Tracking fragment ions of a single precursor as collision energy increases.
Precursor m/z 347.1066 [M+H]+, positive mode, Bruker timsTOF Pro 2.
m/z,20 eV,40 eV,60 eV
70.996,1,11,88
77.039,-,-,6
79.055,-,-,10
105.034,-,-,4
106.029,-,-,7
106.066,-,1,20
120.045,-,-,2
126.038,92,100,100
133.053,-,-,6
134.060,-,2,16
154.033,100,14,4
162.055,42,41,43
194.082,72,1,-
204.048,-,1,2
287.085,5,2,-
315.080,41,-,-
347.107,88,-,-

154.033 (C7H8NOS+) is most intense at low collision energy but is overtaken by 126.038 (C6H8NS+) at high collision energy.
Which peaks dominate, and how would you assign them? 315.080 C16H15N2O3S+, 194.082 C10H12NO3+, 162.055 C9H8NO2+, 154.033 C7H8NOS+, 134.060 C8H8NO+, 126.038 C6H8NS+, 106.066 C7H8N+, 79.055 C6H7+
Which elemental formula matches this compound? C17H18N2O4S
Deduced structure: CCc1nc(CC(=O)N2CCOc3c(C(=O)OC)cccc32)cs1
